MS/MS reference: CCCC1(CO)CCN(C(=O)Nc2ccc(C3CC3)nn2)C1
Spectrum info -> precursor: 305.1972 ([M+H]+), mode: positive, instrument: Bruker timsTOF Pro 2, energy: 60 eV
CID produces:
# Mass | rel_int | annotation
79.030 | 25 | C4H3N2+
79.055 | 26 | C6H7+
81.070 | 33 | C6H9+
92.050 | 47 | C6H6N+
119.061 | 40 | C7H7N2+
135.056 | 21 | C7H7N2O+
136.051 | 20 | C6H6N3O+
162.067 | 100 | C8H8N3O+
CCS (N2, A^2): 181.1
